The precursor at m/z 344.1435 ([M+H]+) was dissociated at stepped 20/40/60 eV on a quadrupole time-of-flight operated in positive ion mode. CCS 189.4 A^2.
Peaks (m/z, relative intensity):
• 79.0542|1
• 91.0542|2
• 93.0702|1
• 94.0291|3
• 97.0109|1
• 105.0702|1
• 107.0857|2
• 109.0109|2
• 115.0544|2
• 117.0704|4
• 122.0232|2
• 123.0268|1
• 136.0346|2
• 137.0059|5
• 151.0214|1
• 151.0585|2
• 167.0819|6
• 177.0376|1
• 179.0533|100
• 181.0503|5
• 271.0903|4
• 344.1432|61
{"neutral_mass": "343.1354", "formula": "C18H21N3O2S", "groups": "amide, pyridine, thiophene", "smiles": "CC1CCc2sc(C(=O)Nc3ccnc(C(=O)N(C)C)c3)cc2C1"}
